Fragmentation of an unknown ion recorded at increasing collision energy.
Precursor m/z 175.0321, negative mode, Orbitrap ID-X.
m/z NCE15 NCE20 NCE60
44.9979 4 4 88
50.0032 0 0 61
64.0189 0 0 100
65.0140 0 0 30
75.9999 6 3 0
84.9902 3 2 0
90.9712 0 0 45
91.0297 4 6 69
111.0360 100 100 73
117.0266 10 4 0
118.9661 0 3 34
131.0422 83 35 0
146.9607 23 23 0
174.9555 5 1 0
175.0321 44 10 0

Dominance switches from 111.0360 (C5H4FN2-) to 64.0189 (C4H2N-) across the collision energy range.
1. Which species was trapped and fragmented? [M-H]-
2. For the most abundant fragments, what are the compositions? 131.0422 C5H5F2N2-, 111.0360 C5H4FN2-, 91.0297 C5H3N2-, 65.0140 C3HN2-, 64.0189 C4H2N-, 50.0032 C3N-, 44.9979 CHO2-
3. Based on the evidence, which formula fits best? C6H6F2N2O2
4. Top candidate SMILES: O=C(O)Cn1ccc(C(F)F)n1
